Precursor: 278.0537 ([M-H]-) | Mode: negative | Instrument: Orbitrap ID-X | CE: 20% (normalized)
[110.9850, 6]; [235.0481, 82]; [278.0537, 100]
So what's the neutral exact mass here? 279.0620. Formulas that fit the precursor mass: C10H15ClFN3OS (+0.5 ppm), C9H15FN3O2PS (+1.1 ppm), C11H5N9O (-2.6 ppm), C6H16F2N3O3PS (-3.0 ppm), C8H14N3O6P (-3.7 ppm); 19 CHNOPSFCl formulas within 5 ppm. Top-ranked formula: C8H14N3O6P. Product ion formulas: 235.0481 C7H12N2O5P-, 110.9850 CH4O4P-. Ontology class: Pyrimidines and pyrimidine derivatives. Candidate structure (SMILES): Nc1ccn(CC(CO)OCP(=O)(O)O)c(=O)n1. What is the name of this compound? Cidofovir.
